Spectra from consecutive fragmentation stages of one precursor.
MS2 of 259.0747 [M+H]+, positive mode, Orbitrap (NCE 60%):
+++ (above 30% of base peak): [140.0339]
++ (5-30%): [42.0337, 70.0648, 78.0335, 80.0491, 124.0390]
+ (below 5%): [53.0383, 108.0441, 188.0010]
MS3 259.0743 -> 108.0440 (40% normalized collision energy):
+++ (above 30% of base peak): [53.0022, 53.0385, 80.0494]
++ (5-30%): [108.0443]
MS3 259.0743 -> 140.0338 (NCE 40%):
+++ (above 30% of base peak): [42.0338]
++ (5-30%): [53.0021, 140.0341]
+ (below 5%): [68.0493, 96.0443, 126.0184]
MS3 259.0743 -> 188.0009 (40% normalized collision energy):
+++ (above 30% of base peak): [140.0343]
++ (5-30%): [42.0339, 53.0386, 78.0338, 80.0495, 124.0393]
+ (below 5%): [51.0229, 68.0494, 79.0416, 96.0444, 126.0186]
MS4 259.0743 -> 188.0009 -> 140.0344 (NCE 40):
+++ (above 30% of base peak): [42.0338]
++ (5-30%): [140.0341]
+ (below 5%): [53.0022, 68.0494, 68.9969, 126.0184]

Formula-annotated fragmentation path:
C10H15N2O4S+ -(C4H9NO3S)-> C6H6NO+
C10H15N2O4S+ -(C4H9N)-> C6H6NO4S+ -(OS)-> C6H6NO3+
{"formula": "C10H14N2O4S", "smiles": "Cn1cc(S(=O)(=O)N2CCCC2)cc1C(=O)O"}
